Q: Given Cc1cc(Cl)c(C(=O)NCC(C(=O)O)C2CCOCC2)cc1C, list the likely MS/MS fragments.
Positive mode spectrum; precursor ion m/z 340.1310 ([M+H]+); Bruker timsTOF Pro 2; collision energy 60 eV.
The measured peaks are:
strong (>30%): 103.054 [C8H7+] 139.031 [C8H8Cl+] 167.027 [C9H8ClO+]
medium (5-30%): 77.039 [C6H5+] 95.050 [C6H7O+] 104.062 [C8H8+]
weak (<5%): 102.047 [C8H6+]
